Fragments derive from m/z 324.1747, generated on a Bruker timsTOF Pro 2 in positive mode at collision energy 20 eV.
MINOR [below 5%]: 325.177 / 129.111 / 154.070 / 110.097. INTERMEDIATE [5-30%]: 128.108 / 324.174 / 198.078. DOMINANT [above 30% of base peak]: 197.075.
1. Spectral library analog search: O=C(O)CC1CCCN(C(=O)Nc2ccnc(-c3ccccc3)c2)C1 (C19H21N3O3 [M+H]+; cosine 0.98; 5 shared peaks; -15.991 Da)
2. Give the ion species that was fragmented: [M+H]+
3. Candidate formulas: C16H22F5N (+0.6 ppm), C16H25N3O2S (+2.1 ppm), C11H20F3N7O (-2.2 ppm); 28 CHNOPSFCl formulas within 10 ppm
4. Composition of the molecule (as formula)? C16H25N3O2S
5. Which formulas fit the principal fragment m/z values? 197.075 C9H13N2OS+, 128.108 C7H14NO+
6. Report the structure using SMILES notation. CC(C)c1nc(CCNC(=O)N2CCC3(CCO3)CC2)cs1
